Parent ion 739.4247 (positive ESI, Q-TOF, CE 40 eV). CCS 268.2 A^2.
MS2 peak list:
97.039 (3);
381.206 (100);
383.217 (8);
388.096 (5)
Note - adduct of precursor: [2M+Na]+
Anyone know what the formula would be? C20H27FN4O
Write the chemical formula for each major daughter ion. 381.206 C20H27FN4NaO+
Rings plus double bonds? 9
Key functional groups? amide; piperidine; pyrrolidine; pyrimidine; aryl fluoride
SMILES: Cc1ncnc(N2CCCC23CCN(C(=O)C2C4CCCC42)CC3)c1F
